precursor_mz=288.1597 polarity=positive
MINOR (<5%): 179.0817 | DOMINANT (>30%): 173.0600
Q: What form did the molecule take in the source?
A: [M+H]+
Q: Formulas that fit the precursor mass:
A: C17H21NO3 (+1.0 ppm), C12H22ClN5O (+4.0 ppm), C12H21F4NO2 (+5.5 ppm), C11H23F2NO5 (-7.0 ppm), C15H20F3NO (+9.5 ppm); 16 CHNOPSFCl formulas within 10 ppm
Q: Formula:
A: C17H21NO3
Q: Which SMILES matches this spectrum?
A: CCc1oc2ccccc2c1C(=O)NCC1CCOCC1
Q: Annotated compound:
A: 2-ethyl-N-[(oxan-4-yl)methyl]-1-benzofuran-3-carboxamide
Q: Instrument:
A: Bruker timsTOF Pro 2
Q: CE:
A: 20 eV
Q: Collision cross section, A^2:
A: 169.4
